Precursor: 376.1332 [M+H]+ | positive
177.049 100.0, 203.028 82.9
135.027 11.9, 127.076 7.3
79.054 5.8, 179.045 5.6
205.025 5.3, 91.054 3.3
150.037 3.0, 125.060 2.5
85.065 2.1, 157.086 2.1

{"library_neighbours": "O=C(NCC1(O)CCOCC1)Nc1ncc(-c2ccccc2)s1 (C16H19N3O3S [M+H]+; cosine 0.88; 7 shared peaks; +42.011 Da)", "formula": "C18H21N3O4S", "fragments": "203.028 C10H7N2OS+; 179.045 C8H7N2O3+; 177.049 C9H9N2S+; 127.076 C7H11O2+; 79.054 C6H7+", "rdbe": "10", "groups": "ester; methoxy; urea; benzene ring; thiazole", "smiles": "COC(=O)CC1(NC(=O)Nc2ncc(-c3ccccc3)s2)CCOCC1", "instrument": "Bruker timsTOF Pro 2", "collision_energy": "40 eV", "ccs": "189.4"}
